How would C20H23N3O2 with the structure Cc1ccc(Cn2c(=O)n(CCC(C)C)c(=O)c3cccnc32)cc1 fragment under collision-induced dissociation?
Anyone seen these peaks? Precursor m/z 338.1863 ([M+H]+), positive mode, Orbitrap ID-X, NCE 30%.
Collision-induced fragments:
105.0698	100	C8H9+
234.1239	12	C12H16N3O2+
151.0501	5
133.0396	5
246.1240	3	C13H16N3O2+
338.1854	3	C20H24N3O2+
